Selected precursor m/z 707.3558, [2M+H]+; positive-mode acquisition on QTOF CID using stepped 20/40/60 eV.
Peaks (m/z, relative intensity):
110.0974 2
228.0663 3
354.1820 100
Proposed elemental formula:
C20H23N3O3
What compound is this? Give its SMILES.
Cc1ccc(C(=O)NC2CN3CCC2CC3)cc1NC(=O)c1ccco1
